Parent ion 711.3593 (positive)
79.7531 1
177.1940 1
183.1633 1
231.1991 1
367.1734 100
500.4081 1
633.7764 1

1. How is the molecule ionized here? [2M+Na]+
2. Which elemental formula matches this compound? C18H24N4O3
3. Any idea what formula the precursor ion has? C36H48N8NaO6+
4. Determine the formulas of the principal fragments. 367.1734 C18H24N4NaO3+
5. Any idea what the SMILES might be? COc1cccc(C(=O)NCCNC(=O)Cc2c(C)nn(C)c2C)c1
6. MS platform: Bruker timsTOF Pro 2
7. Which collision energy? 40 eV
8. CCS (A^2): 271.1
